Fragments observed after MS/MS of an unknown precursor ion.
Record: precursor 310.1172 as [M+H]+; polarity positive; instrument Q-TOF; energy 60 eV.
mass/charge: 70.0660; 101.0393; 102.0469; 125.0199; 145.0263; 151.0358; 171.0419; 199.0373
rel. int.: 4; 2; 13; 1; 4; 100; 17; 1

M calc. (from [M+H]+): 310.1172 - 1.0073 = 309.1099 Da
Of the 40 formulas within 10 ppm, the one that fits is C15H14F3N3O (+3.3 ppm, RDBE 9).
Main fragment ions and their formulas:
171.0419 C9H6F3+, loss of C6H9N3O
151.0358 C9H5F2+, loss of C6H10FN3O
145.0263 C7H4F3+, loss of C8H11N3O
70.0660 C4H8N+, loss of C11H7F3N2O
Annotated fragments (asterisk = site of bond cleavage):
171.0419 *C=Cc1ccc(C(F)(F)F)cc1
145.0263 *c1ccc(C(F)(F)F)cc1
70.0660 *C1(N)CCC1
This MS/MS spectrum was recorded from NC1(c2noc(C=Cc3ccc(C(F)(F)F)cc3)n2)CCC1, which has the formula C15H14F3N3O.
